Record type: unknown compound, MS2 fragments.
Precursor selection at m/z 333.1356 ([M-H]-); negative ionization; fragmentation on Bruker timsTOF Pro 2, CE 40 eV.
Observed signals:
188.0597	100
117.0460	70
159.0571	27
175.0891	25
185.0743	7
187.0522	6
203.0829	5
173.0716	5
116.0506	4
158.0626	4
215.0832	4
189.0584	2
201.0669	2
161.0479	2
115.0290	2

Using [M-H]-, the arithmetic 333.1356 + 1.0073 gives 334.1429 Da for M.
Mass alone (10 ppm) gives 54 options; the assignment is C19H18N4O2, error -0.3 ppm, RDBE 13.
Diagnostic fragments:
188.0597 C10H8N2O2-, loss of C9H9N2
185.0743 C11H9N2O-, loss of C8H8N2O
175.0891 C10H11N2O-, loss of C9H6N2O
159.0571 C9H7N2O-, loss of C10H10N2O
117.0460 C7H5N2-, loss of C12H12N2O2
Each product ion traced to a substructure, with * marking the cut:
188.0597 *C(=O)C(*)Nc1cc(C(N)=O)ccc1C
185.0743 *C1CCN(c2ccc(C#N)cc2)C1=O
159.0571 *CN(C(*)=O)c1ccc(C#N)cc1
117.0460 *N(*)c1ccc(C#N)cc1
Taken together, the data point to c1cc(C(N)=O)cc(NC2CCN(c3ccc(C#N)cc3)C2=O)c1C (C19H18N4O2).
